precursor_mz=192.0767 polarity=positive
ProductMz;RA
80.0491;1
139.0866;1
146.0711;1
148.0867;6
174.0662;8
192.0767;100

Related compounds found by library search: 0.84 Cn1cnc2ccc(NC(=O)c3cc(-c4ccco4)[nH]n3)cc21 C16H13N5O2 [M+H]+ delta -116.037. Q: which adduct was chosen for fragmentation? [M+H]+. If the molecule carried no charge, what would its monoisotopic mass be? 191.0695. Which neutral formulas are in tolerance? C9H9N3O2 (-0.3 ppm). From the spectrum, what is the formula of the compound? C9H9N3O2. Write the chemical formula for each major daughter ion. 174.0662 C9H8N3O+; 148.0867 C8H10N3+. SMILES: c12cc(C(=O)O)nn1c(C)cc(C)n2. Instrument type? Orbitrap ID-X. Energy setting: NCE 20%.
